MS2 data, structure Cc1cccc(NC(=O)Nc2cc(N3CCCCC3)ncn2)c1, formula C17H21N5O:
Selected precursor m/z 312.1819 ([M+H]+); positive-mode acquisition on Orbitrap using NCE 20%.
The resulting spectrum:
312.182 100 C17H22N5O+
205.108 30 C10H13N4O+
179.129 8 C9H15N4+
108.081 3 C7H10N+
